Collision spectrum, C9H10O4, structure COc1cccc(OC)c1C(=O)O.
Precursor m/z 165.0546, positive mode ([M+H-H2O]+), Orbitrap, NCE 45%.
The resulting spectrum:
+ [up to 5%]	135.0441
++ [5 to 30%]	77.0384 79.0541 92.0255 95.0490 125.0232 150.0312 165.0551
+++ [over 30%]	107.0127 122.0362
